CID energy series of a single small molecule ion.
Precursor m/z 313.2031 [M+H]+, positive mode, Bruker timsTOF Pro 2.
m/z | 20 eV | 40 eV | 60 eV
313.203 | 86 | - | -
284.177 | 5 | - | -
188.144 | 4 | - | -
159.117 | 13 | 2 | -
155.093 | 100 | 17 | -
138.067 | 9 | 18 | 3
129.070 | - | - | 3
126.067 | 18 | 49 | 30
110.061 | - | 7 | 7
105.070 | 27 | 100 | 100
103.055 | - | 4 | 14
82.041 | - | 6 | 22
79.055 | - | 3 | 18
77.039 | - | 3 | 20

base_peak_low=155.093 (C6H11N4O+); base_peak_high=105.070 (C8H9+)
Q: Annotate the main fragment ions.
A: 159.117 C12H15+, 155.093 C6H11N4O+, 138.067 C6H8N3O+, 126.067 C5H8N3O+, 105.070 C8H9+, 103.055 C8H7+, 82.041 C3H4N3+, 79.055 C6H7+
Q: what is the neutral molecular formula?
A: C18H24N4O
Q: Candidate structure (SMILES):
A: Cc1ccccc1CC(NCc1nnc2n1CCOC2)C1CC1
